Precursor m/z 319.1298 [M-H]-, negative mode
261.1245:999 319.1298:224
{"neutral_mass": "320.1372", "formula": "C16H20N2O5", "precursor_ion": "C16H19N2O5-", "fragments": "261.1245 C14H17N2O3-", "smiles": "NC(=O)C1CCCC(NC(=O)c2ccc(OCC(=O)O)cc2)C1", "instrument": "Orbitrap ID-X", "collision_energy": "NCE 20%"}
